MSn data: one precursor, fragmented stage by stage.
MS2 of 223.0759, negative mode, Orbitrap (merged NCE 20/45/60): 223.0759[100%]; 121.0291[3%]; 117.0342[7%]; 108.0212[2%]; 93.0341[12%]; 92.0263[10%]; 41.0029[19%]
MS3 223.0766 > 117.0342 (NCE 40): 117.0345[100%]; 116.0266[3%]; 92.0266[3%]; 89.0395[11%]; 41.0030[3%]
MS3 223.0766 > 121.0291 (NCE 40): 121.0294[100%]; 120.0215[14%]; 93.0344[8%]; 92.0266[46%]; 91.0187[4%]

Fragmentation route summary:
C15H11O2- -(C7H6O)-> C8H5O-
C15H11O2- -(C8H6)-> C7H5O2-
- Identify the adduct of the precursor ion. [M-H]-
- Formula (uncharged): C15H12O2
- How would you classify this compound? Linear 1,3-diarylpropanoids / Chalcones and dihydrochalcones
- Write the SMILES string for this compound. O=C(C=Cc1ccccc1)c1ccc(O)cc1
- What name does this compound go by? 4'-Hydroxychalcone
